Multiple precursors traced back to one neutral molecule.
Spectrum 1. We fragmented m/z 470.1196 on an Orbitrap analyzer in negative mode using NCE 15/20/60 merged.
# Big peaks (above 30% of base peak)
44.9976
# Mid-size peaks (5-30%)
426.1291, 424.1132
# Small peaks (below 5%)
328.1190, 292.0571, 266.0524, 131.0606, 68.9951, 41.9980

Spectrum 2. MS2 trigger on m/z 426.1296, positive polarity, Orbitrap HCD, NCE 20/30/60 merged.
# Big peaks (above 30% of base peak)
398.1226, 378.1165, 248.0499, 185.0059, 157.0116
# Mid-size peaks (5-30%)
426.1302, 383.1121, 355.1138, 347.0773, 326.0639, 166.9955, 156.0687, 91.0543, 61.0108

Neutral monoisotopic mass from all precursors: 425.1214 from 470.1196 as [M+HCOO]-; 425.1223 from 426.1296 as [M+H]+.
1. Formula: C20H14F3N7O
2. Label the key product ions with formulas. from the [M+H]+ precursor, 91.0543 C7H7+
3. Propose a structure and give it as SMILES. Cc1ccc(-n2nnnc2-c2cnc(-c3ccc(C(N)=O)cc3)nc2C(F)(F)F)cc1
